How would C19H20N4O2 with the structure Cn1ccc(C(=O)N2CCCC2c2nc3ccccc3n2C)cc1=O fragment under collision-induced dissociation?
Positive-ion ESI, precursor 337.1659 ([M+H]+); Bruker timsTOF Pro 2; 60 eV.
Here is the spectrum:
80.050 26
92.050 8
108.045 12
131.061 13
133.076 17
136.040 8
155.061 26
157.076 17
169.076 68
170.084 100
183.092 15
185.108 43
